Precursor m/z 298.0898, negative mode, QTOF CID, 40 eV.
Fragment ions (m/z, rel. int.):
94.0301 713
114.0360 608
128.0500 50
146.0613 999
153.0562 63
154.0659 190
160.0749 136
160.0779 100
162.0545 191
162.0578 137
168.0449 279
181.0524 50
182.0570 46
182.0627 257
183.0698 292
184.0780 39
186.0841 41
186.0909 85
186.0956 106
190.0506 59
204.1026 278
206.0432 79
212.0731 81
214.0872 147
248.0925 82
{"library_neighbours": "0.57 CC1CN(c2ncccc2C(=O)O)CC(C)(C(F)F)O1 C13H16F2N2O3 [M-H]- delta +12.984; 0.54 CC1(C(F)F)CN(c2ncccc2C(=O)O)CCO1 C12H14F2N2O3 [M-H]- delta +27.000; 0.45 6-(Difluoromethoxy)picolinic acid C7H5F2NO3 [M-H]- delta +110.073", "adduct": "[M-H]-", "candidate_formulas": "C14H15F2NO4 (+0.5 ppm), C12H17F4NOS (+1.3 ppm), C13H13N7S (+5.9 ppm), C12H12F3N5O (-7.8 ppm); 38 CHNOPSFCl formulas within 10 ppm", "formula": "C14H15F2NO4", "precursor_ion": "C14H14F2NO4-", "rdbe": "7", "smiles": "c1c(COC)cc(C(=O)O)cc1NC(=O)C1(C)CC1(F)F"}
